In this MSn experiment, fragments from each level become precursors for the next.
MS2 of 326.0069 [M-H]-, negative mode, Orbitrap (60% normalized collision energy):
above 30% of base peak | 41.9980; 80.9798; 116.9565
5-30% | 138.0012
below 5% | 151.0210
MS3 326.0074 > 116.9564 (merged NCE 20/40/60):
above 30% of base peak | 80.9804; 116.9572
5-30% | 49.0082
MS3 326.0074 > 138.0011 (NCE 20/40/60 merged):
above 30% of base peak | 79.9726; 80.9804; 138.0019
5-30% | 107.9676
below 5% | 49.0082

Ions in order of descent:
C14H13ClNO2S2- -(C10H11NO2S)-> C4H2ClS-
C14H13ClNO2S2- -(C8H9ClOS)-> C6H4NOS-
Which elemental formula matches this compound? C14H14ClNO2S2. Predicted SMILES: O=C(NCC1(O)CCCc2sccc21)c1ccc(Cl)s1.
